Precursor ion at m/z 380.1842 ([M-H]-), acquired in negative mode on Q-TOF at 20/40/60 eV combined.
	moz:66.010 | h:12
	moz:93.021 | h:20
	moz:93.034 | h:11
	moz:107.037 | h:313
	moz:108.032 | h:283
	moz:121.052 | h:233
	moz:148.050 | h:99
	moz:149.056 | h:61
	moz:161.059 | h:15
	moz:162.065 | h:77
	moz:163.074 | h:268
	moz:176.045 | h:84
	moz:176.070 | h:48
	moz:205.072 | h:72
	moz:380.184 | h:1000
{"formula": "C19H23N7O2", "smiles": "COc1ccccc1C1(CNC(=O)c2nc(C)n(-c3nnc[nH]3)n2)CCCC1"}
